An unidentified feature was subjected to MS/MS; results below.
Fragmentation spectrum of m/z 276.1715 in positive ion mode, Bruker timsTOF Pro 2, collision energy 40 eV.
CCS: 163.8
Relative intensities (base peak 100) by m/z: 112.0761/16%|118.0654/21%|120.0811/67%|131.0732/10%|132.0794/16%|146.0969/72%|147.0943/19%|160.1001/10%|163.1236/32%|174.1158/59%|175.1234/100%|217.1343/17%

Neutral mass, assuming [M+H]+: 276.1715 - 1.0073 = 275.1642 Da.
At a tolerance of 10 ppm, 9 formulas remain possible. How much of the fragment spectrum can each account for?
C8H21N9S +0.6 ppm, 15%
C12H22FN3O3 -1.1 ppm, 8%
C15H21N3O2 +3.1 ppm, 92%
C10H22ClN7 +6.2 ppm, 8%
C8H18FN9O +8.7 ppm, 87%
Formula C15H21N3O2 matches the most product ion signal (+3.1 ppm, 7 rings plus double bonds).
My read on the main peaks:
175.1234 C11H15N2+, loss of C4H7NO2
174.1158 C11H14N2+, loss of C4H8NO2
163.1236 C10H15N2+, loss of C5H7NO2
146.0969 C10H12N+, loss of C5H10N2O2
120.0811 C8H10N+, loss of C7H12N2O2
These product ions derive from CC(=O)NCc1ccccc1N1CCN(C(C)=O)CC1, molecular formula C15H21N3O2.
